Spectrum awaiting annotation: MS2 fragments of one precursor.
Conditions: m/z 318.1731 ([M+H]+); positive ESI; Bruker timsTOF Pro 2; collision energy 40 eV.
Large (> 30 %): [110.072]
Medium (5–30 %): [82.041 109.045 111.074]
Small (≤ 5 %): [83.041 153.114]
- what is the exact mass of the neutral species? 317.1652
- Composition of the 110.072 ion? C5H8N3+
- Neutral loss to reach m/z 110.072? C11H13FN2O
- Telltale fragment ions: 109.045 = fluorobenzyl
- Which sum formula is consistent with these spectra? C16H20FN5O
- Total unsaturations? 9
- Report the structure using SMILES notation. CCn1ncc(CNC2CCN(Cc3ccc(F)cc3)C2=O)n1
- Give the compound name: 3-{[(2-ethyl-2H-1,2,3-triazol-4-yl)methyl]amino}-1-[(4-fluorophenyl)methyl]pyrrolidin-2-one
